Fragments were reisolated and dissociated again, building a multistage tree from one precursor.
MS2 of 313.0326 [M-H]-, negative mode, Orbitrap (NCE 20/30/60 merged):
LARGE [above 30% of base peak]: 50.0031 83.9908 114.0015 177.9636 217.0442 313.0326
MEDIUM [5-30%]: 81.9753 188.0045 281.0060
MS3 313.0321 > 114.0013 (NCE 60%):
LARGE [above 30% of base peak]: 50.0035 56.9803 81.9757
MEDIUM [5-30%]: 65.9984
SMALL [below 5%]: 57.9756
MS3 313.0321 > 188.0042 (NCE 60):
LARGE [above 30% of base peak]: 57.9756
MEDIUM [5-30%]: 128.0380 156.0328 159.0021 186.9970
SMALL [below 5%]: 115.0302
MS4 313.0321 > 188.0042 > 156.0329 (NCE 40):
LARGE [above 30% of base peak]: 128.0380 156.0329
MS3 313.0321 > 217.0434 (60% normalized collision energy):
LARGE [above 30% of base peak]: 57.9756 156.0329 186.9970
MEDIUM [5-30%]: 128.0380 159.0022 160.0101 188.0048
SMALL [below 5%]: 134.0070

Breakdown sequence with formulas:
C12H13N2O4S2- -(C8H9NO3S)-> C4H4NOS-
Formula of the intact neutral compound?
C12H14N2O4S2
Q: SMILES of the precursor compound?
CCN(c1cccc(O)c1)S(=O)(=O)c1csnc1OC
